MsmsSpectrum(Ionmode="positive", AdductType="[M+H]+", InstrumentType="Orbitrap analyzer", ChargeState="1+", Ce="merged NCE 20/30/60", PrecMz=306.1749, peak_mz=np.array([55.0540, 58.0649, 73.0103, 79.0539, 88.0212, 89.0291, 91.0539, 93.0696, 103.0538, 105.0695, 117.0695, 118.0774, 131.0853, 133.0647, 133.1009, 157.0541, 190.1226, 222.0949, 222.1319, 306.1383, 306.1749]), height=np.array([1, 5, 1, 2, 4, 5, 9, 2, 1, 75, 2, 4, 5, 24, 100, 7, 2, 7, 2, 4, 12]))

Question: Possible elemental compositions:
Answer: C16H29Cl2N (-0.3 ppm), C15H23N5S (+0.7 ppm), C14H25ClFN3O (+2.0 ppm); 7 CHNOPSFCl formulas within 5 ppm
Question: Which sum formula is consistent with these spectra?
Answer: C15H23N5S
Question: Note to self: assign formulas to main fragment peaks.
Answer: 157.0541 C5H9N4S+; 133.1009 C10H13+; 105.0695 C8H9+; 91.0539 C7H7+; 89.0291 C3H7NS+
Question: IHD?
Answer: 7
Question: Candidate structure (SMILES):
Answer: CC(C)c1ccc(CNCCCSc2nnnn2C)cc1
